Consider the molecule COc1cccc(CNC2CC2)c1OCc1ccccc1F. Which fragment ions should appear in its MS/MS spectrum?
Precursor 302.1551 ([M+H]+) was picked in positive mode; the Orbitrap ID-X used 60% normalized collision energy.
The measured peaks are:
'91.054' '5', '109.044' '100', '165.070' '12'
